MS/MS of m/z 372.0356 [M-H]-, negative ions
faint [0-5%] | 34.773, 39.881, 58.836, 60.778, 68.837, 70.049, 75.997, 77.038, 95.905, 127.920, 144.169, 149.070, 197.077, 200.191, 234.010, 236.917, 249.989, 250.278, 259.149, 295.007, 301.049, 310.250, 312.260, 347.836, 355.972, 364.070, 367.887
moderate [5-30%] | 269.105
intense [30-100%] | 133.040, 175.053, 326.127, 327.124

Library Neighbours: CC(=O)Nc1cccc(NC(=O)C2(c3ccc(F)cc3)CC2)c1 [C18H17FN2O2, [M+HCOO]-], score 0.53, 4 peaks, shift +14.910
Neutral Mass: 373.0426
Formula: C17H16BrN3O2
Fragments: 133.040 C7H5N2O-
Smiles: Cc1cc(N2CC(C(=O)Nc3ccncc3)CC2=O)ccc1Br
Instrument: Bruker timsTOF Pro 2
Collision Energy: 40 eV
Ccs: 193.4
